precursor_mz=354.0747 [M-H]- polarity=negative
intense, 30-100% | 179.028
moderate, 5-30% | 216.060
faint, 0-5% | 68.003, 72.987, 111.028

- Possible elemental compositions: C18H17N3OS2 (+1.9 ppm), C11H15F2N3O8 (-2.1 ppm), C17H13N3O6 (+4.3 ppm), C12H20Cl2FN5S (+5.4 ppm), C14H23ClFNO2S2 (-6.5 ppm); 111 CHNOPSFCl formulas within 10 ppm
- What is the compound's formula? C18H17N3OS2
- What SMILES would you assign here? CC(C(=O)Nc1nnc(C2(c3ccccc3)CC2)s1)c1cccs1
- MS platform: Bruker timsTOF Pro 2
- CE: 40 eV
- CCS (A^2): 192.7
